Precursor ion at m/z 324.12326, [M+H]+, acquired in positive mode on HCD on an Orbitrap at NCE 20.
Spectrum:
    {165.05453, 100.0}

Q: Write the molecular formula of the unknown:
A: C19H17NO4
Q: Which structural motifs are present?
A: ester, methoxy, benzene ring, pyridine
Q: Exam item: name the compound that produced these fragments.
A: GNF-Pf-1456
Q: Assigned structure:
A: COc1cccc(OC)c1C(=O)Oc1cccc2ccc(C)nc12
